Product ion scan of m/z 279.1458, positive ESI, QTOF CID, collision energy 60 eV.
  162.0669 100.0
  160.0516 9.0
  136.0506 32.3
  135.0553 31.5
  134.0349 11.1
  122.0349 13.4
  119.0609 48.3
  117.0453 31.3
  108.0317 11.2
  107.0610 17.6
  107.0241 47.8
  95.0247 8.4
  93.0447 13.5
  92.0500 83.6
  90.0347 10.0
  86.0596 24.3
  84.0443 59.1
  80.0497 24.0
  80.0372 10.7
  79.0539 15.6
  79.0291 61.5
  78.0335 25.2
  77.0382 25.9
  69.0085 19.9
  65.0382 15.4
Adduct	[M+H]+
Candidate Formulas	C13H18N4O3 (+2.3 ppm), C8H19ClN8O (+5.4 ppm), C11H15FN8 (-6.6 ppm); 13 CHNOPSFCl formulas within 10 ppm
Formula	C13H18N4O3
Fragments	162.0669 C8H8N3O+, 84.0443 C4H6NO+, 79.0291 C4H3N2+
Groups	methoxy; urea; morpholine
Smiles	COC1CN(C(=O)Nc2ccc(C3CC3)nn2)CCO1
